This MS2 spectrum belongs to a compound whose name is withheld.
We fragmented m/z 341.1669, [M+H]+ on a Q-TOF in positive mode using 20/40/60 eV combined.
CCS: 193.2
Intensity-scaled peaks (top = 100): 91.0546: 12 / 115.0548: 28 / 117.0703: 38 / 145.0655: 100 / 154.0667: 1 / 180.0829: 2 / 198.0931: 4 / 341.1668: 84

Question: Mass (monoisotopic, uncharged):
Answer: 340.1587
Question: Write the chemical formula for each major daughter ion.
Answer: 117.0703 C9H9+, 91.0546 C7H7+
Question: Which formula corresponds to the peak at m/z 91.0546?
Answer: C7H7+
Question: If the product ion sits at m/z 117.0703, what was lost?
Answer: C11H13FN2O2
Question: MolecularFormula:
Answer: C20H21FN2O2
Question: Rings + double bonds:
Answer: 11
Question: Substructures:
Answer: amide, aniline nitrogen, benzene ring, morpholine, aryl fluoride
Question: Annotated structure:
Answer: O=C(Nc1cc(F)cc(N2CCOCC2)c1)c1ccc2c(c1)CCC2
